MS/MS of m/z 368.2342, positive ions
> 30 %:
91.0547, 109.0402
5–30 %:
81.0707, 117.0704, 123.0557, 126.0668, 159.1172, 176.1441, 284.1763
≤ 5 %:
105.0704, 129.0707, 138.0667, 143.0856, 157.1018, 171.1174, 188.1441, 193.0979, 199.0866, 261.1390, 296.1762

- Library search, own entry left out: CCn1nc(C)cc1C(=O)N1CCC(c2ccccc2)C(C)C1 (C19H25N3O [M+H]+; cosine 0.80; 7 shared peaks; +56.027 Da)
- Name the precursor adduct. [M+H]+
- Formulas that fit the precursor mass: C22H29N3O2 (+2.6 ppm), C12H27F2N9O2 (+3.7 ppm), C19H30F5N (-7.9 ppm), C20H28F3N3 (+9.2 ppm); 32 CHNOPSFCl formulas within 10 ppm
- Formula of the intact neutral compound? C22H29N3O2
- Label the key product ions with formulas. 284.1763 C17H22N3O+, 176.1441 C12H18N+, 126.0668 C5H8N3O+, 123.0557 C6H7N2O+, 117.0704 C9H9+, 109.0402 C5H5N2O+, 91.0547 C7H7+, 81.0707 C6H9+
- SMILES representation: Cc1cc(C(=O)NCC2CCCC2c2ccccc2)n(C2CCOCC2)n1
- Instrument: Bruker timsTOF Pro 2
- Energy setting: 40 eV
